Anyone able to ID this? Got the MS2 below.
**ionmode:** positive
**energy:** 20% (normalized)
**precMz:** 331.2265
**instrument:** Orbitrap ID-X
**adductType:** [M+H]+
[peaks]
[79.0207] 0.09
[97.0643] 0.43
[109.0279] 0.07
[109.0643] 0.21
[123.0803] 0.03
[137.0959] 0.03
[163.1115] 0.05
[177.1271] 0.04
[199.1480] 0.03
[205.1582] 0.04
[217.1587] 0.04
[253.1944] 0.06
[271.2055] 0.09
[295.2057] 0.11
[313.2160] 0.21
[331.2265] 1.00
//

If [M+H]+ is correct, the neutral compound is 331.2265 - 1.0073 = 330.2192 Da.
Candidate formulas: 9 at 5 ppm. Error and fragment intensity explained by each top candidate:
C21H30O3 -0.8 ppm, 87%
C15H31N4O2P +2.3 ppm, 68%
C14H30N6OS -2.9 ppm, 74%
C14H27FN6O2 +3.8 ppm, 73%
Fragment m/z 271.2055 (C19H27O+) is derivable from C21H30O3 only; C14H30N6OS lacks the atoms for it.
The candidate C21H30O3 wins on explained fragment intensity; error -0.8 ppm, RDBE 7.
Peak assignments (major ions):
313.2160 C21H29O2+, loss of water (H2O)
295.2057 C21H27O+, loss of two waters (H4O2)
271.2055 C19H27O+, loss of C2H4O2
109.0643 C7H9O+, loss of C14H22O2
97.0643 C6H9O+, loss of C15H22O2
Name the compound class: Steroids and steroid derivatives / Pregnane steroids
Family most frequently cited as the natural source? Hominidae
Here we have hydroxyprogesterone, C21H30O3, whose SMILES is CC(=O)C1(O)CCC2C3CCC4=CC(=O)CCC4(C)C3CCC21C.
